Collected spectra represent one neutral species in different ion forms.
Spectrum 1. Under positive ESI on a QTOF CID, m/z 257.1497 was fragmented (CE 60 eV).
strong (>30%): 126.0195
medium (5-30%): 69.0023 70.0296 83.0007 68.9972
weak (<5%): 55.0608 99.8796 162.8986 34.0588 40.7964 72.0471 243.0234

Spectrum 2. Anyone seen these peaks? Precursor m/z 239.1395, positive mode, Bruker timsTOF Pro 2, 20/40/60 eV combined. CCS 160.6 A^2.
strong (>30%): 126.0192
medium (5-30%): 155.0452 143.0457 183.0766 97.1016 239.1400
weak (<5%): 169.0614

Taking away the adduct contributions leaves 256.1424 from 257.1497 as [M+H]+; 256.1428 from 239.1395 as [M+H-H2O]+.
Question: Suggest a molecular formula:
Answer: C12H20N2O4
Question: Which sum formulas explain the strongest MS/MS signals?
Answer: from the [M+H-H2O]+ precursor, 183.0766 C8H11N2O3+; 155.0452 C6H7N2O3+; 143.0457 C5H7N2O3+; 126.0192 C5H4NO3+; 97.1016 C7H13+
Question: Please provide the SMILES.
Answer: COc1cc(C(=O)NCC(O)CC(C)(C)C)on1
